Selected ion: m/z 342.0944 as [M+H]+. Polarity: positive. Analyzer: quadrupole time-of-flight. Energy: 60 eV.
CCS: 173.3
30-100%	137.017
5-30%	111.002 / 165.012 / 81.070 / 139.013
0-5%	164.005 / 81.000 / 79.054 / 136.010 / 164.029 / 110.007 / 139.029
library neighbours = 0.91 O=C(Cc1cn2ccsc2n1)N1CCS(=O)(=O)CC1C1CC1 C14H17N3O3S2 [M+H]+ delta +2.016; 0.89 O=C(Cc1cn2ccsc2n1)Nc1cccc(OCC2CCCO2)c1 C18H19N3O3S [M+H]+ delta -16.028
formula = C14H19N3O3S2
fragments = 165.012 C7H5N2OS+; 137.017 C6H5N2S+; 81.070 C6H9+
groups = amide; sulfone; imidazole; thiazole
smiles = CS(=O)(=O)C1CCCC(NC(=O)Cc2cn3ccsc3n2)C1
